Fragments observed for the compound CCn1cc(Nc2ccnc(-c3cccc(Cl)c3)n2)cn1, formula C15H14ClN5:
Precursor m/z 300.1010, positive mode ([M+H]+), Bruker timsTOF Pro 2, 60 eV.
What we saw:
Peak m/z | Intensity
--- | ---
74.016 | 5
75.024 | 4
80.050 | 5
81.046 | 45
94.041 | 25
102.035 | 5
108.056 | 68
109.077 | 4
111.000 | 47
118.041 | 32
122.072 | 6
135.067 | 53
138.011 | 100
146.072 | 5
155.061 | 4
189.022 | 10
